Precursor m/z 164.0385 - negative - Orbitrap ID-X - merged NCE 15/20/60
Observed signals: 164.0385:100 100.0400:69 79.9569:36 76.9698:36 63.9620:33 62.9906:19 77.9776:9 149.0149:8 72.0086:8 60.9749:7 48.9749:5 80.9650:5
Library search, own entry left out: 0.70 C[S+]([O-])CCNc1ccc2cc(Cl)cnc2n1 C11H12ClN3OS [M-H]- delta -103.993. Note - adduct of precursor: [M-H]-. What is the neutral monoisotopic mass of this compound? 165.0460. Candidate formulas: C5H11NO3S (-1.1 ppm), C6H4FN5 (+4.3 ppm). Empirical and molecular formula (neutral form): C5H11NO3S. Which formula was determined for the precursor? C5H10NO3S-. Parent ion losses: CH3 (a methyl radical) to 149.0149. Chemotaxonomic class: Amino acids, peptides, and analogues. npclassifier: Amino acids and Peptides > Small peptides. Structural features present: carboxylic acid; primary amine. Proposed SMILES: C[S+]([O-])CCC(N)C(=O)O. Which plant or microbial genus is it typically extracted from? Bombyx.
